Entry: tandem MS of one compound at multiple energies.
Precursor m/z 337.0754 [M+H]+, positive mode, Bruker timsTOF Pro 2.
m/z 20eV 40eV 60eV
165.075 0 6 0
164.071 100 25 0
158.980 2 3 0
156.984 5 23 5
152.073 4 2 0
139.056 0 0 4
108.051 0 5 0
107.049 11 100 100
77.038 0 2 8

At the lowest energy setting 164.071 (C9H10NO2+) is the base peak; at the highest, 107.049 (C7H7O+) is.
1. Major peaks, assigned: 164.071 C9H10NO2+; 107.049 C7H7O+
2. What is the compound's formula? C16H14ClFN2O3
3. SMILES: c1cc(OCC(N)=O)ccc1CNC(=O)c1cccc(F)c1Cl
4. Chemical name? N-{[4-(carbamoylmethoxy)phenyl]methyl}-2-chloro-3-fluorobenzamide
